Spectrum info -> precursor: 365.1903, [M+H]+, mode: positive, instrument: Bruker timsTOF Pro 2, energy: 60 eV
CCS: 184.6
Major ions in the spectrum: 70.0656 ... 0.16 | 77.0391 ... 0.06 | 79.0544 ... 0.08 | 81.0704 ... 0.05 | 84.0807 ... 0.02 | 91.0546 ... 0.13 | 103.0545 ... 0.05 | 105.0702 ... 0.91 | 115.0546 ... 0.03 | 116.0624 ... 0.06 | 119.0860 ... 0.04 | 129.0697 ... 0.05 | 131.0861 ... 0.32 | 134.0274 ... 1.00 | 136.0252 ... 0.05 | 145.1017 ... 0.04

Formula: C19H28N2O3S
Smiles: Cc1cccc(C2CCCCCN2C(=O)CCN2CCCS2(=O)=O)c1
